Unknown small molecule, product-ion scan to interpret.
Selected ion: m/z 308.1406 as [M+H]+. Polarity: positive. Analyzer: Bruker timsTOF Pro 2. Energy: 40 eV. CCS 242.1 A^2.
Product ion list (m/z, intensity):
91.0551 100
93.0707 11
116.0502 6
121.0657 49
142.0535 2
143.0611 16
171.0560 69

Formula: C18H17N3O2
Which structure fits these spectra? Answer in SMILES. COc1ccccc1CNC(=O)c1ccc(-n2cccn2)cc1
What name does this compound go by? N-[(2-methoxyphenyl)methyl]-4-(1H-pyrazol-1-yl)benzamide
